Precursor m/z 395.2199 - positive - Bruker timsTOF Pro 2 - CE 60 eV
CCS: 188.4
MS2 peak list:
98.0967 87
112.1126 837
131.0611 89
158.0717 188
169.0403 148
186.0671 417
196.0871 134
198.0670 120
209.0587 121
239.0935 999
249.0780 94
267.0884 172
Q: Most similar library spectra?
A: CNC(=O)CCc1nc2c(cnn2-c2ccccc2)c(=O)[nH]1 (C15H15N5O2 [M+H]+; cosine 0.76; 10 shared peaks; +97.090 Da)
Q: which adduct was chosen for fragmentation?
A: [M+H]+
Q: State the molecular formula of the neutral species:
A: C21H26N6O2
Q: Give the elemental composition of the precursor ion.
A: C21H27N6O2+
Q: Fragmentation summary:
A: 267.0884 C14H11N4O2+, 239.0935 C13H11N4O+, 112.1126 C7H14N+
Q: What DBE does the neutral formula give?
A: 12
Q: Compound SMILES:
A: CC1CCC(CNC(=O)CCc2nc3c(cnn3-c3ccccc3)c(=O)[nH]2)N1C
